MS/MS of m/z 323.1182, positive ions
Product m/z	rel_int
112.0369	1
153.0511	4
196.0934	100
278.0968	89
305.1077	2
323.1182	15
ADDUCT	[M+H]+
FORMULA	C14H15F5N2O
PRECURSOR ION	C14H16F5N2O+
FRAGMENTS	278.0968 C13H13F5N+; 196.0934 C11H12F2N+; 153.0511 C9H7F2+
SMILES	NC1CCC(c2cccc(F)c2F)CN(CC(F)(F)F)C1=O
INSTRUMENT	Orbitrap ID-X
COLLISION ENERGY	NCE 30%
